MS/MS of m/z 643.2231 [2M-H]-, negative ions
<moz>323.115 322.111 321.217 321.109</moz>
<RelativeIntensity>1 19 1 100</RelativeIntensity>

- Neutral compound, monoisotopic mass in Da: 322.1154
- Best-fit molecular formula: C14H13F3N6
- Instrument: Bruker timsTOF Pro 2
- Energy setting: 40 eV
- CCS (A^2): 234.5
